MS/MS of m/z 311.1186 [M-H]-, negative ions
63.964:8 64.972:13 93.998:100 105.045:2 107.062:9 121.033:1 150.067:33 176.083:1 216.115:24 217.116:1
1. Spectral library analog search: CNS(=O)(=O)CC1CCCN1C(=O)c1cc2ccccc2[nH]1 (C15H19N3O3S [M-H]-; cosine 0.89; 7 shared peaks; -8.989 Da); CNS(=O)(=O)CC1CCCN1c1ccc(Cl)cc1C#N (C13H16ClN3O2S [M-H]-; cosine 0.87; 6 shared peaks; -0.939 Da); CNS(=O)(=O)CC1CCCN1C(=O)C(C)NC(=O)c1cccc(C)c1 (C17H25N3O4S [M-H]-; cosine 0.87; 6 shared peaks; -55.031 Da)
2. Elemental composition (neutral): C13H20N4O3S
3. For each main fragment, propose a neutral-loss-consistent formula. 216.115 C12H14N3O-, 150.067 C7H8N3O-, 93.998 CH4NO2S-
4. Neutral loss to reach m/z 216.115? CH5NO2S
5. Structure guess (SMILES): CNS(=O)(=O)C1CCCN(C(=O)c2n[nH]c3c2CCC3)C1
6. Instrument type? Bruker timsTOF Pro 2
7. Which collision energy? 40 eV
8. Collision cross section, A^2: 170.5
